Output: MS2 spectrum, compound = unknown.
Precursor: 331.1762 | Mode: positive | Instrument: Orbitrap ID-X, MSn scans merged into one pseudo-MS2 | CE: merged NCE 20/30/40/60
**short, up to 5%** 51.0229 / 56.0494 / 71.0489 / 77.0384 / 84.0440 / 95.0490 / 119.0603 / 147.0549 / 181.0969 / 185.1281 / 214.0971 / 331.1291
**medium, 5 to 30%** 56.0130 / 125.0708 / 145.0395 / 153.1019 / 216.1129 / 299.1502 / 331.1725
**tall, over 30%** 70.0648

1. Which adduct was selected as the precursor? [M+H]+
2. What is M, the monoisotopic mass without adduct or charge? 330.1692
3. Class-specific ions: 77.0384 = phenyl; 70.0648 = pyrrolinium (proline/pyrrolidine immonium)
4. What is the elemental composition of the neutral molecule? C17H22N4O3
5. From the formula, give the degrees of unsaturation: 9
6. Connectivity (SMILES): COCCCNC(=O)N1CCCC1c1nc(-c2ccccc2)no1
